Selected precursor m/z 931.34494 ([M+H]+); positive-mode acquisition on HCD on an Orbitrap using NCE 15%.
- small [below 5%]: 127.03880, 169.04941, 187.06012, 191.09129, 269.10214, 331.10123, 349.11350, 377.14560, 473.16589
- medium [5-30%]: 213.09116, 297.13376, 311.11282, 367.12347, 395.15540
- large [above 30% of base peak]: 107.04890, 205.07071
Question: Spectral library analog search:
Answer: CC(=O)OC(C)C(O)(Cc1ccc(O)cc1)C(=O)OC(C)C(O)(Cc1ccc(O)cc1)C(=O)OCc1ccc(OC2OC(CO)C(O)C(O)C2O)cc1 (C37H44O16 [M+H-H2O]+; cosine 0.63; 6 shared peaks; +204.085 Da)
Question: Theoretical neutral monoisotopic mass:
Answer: 930.3369
Question: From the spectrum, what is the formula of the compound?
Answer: C42H58O23
Question: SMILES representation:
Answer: CC(=O)OCC1OC(OC(CC(=O)OCc2ccc(OC3OC(CO)C(O)C(O)C3O)cc2)(CC(C)C)C(=O)OCc2ccc(OC3OC(CO)C(O)C(O)C3O)cc2)C(O)C(O)C1O
Question: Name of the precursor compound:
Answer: Gymnoside III
